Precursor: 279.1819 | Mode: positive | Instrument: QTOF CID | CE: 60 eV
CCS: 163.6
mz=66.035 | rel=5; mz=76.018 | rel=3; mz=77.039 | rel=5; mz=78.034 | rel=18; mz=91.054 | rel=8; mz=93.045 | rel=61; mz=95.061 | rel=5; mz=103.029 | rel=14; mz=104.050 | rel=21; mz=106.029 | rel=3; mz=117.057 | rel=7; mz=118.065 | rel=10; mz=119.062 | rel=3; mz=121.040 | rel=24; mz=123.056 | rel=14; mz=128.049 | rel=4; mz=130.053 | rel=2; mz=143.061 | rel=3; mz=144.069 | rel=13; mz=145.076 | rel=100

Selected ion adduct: [M+H]+
How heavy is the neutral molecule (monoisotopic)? 278.1743
State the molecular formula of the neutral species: C14H22N4O2
Structure, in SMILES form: CC(C)Nc1ncccc1C(=O)N(CC(N)=O)C(C)C
Which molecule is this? 2-[N-(propan-2-yl)-1-{2-[(propan-2-yl)amino]pyridin-3-yl}formamido]acetamide
